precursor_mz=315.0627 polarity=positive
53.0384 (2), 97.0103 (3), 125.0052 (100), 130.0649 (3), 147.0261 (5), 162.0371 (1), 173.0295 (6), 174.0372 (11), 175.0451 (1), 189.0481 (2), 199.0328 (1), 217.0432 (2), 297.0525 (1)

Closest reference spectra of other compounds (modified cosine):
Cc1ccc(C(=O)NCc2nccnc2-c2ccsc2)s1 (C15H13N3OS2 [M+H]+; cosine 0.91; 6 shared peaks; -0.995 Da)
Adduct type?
[M+H]+
Anyone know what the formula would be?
C16H14N2OS2
Product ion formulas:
174.0372 C10H8NS+, 173.0295 C10H7NS+, 125.0052 C6H5OS+, 97.0103 C5H5S+
Which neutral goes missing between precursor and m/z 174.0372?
C6H7NOS
Molecular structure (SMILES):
c1ccsc1-c1cncc(CNC(=O)c2ccc(C)s2)c1
MS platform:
Orbitrap ID-X
Which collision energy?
60% (normalized)
